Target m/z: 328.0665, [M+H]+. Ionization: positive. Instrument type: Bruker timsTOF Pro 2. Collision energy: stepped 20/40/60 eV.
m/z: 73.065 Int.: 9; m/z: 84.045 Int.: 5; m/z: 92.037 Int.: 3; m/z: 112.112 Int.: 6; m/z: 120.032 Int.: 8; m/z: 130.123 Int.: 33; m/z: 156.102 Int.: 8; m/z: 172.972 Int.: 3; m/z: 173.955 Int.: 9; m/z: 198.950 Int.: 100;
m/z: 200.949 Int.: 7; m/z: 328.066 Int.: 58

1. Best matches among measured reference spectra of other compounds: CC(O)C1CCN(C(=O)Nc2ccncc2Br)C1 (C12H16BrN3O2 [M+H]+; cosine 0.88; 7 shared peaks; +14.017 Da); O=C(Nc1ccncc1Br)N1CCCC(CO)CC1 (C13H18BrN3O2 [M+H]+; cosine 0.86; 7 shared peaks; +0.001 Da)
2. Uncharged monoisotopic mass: 327.0582
3. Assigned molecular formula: C13H18BrN3O2
4. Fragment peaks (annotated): 198.950 C6H4BrN2O+, 156.102 C8H14NO2+, 130.123 C7H16NO+, 120.032 C6H4N2O+, 73.065 C4H9O+
5. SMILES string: CC1CN(C(=O)Nc2ccncc2Br)CC(C)(C)O1
